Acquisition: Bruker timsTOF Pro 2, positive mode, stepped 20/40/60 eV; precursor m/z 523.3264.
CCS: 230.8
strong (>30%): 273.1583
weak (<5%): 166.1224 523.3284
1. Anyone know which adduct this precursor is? [2M+Na]+
2. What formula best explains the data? C14H22N2O2
3. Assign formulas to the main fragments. 273.1583 C14H22N2NaO2+
4. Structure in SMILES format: Cc1cc[nH]c1C(=O)N1CCC(CO)(C(C)C)C1
